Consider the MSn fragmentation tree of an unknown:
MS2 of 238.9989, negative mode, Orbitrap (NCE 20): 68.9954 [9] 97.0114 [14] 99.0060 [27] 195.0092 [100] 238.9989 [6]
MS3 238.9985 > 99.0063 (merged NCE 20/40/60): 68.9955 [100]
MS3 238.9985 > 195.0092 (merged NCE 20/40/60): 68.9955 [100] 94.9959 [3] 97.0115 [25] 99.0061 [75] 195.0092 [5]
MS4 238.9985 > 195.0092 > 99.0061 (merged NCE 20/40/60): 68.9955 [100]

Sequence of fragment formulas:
C8H6F3O3S- -(C6H4O2S)-> C2H2F3O-
C8H6F3O3S- -(CO2)-> C7H6F3OS- -(C5H4S)-> C2H2F3O-
adduct	[M-H]-
formula	C8H7F3O3S
smiles	O=C(O)c1ccc(COCC(F)(F)F)s1
